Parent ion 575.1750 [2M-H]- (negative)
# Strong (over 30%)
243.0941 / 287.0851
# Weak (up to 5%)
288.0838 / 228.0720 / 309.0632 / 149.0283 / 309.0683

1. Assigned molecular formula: C15H13FN2O3
2. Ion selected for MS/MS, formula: C30H25F2N4O6-
3. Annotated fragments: 243.0941 C14H12FN2O-
4. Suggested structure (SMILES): CC(NC(=O)c1ccnc(C(=O)O)c1)c1ccc(F)cc1
5. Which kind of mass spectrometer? Bruker timsTOF Pro 2
6. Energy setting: 40 eV
7. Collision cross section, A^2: 230.3
